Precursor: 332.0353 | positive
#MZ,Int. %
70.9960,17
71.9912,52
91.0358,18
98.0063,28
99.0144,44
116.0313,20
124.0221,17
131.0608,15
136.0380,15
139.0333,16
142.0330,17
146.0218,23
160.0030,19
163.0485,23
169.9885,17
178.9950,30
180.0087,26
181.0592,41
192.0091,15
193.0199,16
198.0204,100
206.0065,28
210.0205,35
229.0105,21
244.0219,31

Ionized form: [M+H]+
Possible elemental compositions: C9H12F3N3O3S2 (+2.4 ppm), C14H10ClN5OS (-4.3 ppm), C16H6N5O2P (+6.4 ppm), C11H8ClF6N3 (-9.3 ppm), C19H7ClFN3 (-9.8 ppm); 95 CHNOPSFCl formulas within 10 ppm
Determine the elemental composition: C9H12F3N3O3S2
Annotate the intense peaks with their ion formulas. 229.0105 C8H9N2O2S2+, 136.0380 C5H5F3N+, 98.0063 C4H4NS+, 91.0358 C4H5F2+
Structure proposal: Cc1nc(N2CCC(O)(C(F)(F)F)C2)sc1S(N)(=O)=O
Compound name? 2-[3-hydroxy-3-(trifluoromethyl)pyrrolidin-1-yl]-4-methyl-1,3-thiazole-5-sulfonamide
Instrument: Bruker timsTOF Pro 2
Collision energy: 60 eV
CCS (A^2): 168.1
